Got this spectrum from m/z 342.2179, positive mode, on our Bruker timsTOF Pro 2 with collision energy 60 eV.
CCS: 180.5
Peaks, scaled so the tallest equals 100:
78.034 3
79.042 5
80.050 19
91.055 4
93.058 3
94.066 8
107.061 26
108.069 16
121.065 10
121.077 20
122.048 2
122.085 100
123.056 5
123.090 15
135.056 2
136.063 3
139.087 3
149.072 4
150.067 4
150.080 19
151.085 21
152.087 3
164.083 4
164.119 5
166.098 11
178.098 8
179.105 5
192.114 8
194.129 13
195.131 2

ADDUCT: [M+H]+
PRECURSOR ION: C20H28N3O2+
DIAGNOSTIC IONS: 121.065 = methoxybenzyl
FORMULA: C20H27N3O2
GROUPS: amide; methoxy; aniline nitrogen; benzene ring; pyridine
SMILES: CCN(C(=O)c1ccnc(N(C)C)c1)C(C)Cc1ccc(OC)cc1
NAME: 2-(dimethylamino)-N-ethyl-N-[1-(4-methoxyphenyl)propan-2-yl]pyridine-4-carboxamide
